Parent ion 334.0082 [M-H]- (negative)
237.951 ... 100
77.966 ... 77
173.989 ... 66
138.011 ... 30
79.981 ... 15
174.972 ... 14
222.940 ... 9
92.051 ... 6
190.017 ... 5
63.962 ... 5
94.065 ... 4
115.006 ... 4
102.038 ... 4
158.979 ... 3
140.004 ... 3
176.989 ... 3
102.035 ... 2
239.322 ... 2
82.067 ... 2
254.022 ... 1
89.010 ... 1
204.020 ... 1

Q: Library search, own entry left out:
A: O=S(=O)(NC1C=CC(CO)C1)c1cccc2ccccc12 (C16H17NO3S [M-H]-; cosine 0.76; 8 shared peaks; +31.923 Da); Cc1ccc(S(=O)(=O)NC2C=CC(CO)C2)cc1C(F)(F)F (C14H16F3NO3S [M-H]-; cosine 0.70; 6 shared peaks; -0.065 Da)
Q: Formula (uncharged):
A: C13H15Cl2NO3S
Q: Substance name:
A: 3,5-dichloro-N-[(1S,4R)-4-(hydroxymethyl)cyclopent-2-en-1-yl]-4-methylbenzene-1-sulfonamide
Q: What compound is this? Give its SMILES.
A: C1(CO)C=CC(NS(=O)(=O)c2cc(Cl)c(C)c(Cl)c2)C1
Q: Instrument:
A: Bruker timsTOF Pro 2
Q: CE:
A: 60 eV
Q: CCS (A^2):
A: 172.0
